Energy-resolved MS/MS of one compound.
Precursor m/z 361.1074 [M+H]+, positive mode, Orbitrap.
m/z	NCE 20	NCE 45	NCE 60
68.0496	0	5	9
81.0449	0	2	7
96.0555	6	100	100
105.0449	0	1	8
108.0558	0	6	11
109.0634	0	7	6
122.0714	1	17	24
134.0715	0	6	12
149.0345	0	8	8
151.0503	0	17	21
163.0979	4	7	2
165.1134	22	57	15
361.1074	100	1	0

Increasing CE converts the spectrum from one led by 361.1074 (C15H17N6O3S+) to one led by 96.0555 (C4H6N3+).
Assign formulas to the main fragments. 165.1134 C8H13N4+, 134.0715 C7H8N3+, 122.0714 C6H8N3+, 108.0558 C5H6N3+, 96.0555 C4H6N3+. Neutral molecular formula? C15H16N6O3S. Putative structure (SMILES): O=c1[nH]c2ccc(S(=O)(=O)N3CCN(c4cccnn4)CC3)cc2[nH]1.
